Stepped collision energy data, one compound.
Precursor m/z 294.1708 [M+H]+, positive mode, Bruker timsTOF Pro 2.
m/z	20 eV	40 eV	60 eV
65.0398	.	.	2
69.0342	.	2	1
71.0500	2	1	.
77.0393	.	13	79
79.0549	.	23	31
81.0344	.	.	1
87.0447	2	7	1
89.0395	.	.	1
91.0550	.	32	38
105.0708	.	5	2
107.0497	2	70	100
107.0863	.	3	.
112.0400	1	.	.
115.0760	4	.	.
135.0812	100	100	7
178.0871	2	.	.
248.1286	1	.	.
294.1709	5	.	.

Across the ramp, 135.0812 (C9H11O+) is the base peak at the low end and 107.0497 (C7H7O+) at the high end.
{"formula": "C16H23NO4", "name": "3-ethoxy-N-[(3-ethoxyphenyl)methyl]oxolane-3-carboxamide", "smiles": "C(=O)(NCc1cccc(OCC)c1)C1(OCC)CCOC1"}
